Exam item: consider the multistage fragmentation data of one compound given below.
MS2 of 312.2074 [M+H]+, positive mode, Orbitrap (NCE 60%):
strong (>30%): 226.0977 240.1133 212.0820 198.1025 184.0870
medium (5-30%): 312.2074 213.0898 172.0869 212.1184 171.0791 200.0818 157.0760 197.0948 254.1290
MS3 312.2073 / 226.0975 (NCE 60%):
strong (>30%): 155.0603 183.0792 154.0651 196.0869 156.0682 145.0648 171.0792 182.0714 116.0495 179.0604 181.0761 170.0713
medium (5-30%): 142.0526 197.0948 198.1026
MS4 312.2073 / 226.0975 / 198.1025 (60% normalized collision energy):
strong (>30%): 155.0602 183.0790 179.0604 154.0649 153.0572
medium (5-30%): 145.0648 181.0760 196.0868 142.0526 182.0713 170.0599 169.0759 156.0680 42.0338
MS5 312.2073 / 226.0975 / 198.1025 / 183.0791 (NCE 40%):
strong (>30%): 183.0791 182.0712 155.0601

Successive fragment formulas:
C19H26N3O+, minus C6H14 gives C13H12N3O+, minus CO gives C12H12N3+, minus CH3 gives C11H9N3+
Determine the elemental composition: C19H25N3O
Top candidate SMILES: CCCCCc1nc(N)c(C#N)c(-c2ccco2)c1CCCC
